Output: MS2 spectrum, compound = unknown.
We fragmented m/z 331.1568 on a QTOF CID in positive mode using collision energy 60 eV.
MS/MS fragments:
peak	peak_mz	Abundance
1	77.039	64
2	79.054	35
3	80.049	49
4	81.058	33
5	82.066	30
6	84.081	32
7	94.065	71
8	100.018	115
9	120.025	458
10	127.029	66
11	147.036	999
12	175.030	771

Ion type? [M+H]+
Predicted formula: C17H19FN4O2
SMILES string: N(CC1CN(C2CC2)CCO1)C(=O)c1cc2nccnc2cc1F
